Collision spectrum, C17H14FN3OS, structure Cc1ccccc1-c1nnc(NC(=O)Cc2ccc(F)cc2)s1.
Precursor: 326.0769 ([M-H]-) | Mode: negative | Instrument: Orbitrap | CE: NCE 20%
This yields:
data = [(57.9757, 2), (177.0472, 8), (190.0446, 30, "C9H8N3S-"), (326.0768, 100, "C17H13FN3OS-")]
